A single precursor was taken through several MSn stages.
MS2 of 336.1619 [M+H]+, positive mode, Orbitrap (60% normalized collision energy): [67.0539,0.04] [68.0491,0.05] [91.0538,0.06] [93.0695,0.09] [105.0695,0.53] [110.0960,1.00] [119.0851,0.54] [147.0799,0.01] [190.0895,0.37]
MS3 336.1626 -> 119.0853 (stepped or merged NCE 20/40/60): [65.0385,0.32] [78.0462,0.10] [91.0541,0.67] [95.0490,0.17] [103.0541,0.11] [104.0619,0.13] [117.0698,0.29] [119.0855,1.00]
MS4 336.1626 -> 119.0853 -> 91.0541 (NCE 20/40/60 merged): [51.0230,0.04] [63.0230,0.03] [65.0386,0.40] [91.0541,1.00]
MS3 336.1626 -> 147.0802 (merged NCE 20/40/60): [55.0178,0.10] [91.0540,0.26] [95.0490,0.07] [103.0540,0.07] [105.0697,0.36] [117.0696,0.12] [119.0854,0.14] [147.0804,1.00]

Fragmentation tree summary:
C18H26NO3S+ -(C9H15NO3S)-> C9H11+ -(C2H4)-> C7H7+
C18H26NO3S+ -(C8H15NO2S)-> C10H11O+
Question: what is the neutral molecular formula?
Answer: C18H25NO3S
Question: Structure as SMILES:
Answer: Cc1ccccc1CCC(=O)N1C2CCC1CC(S(C)(=O)=O)C2
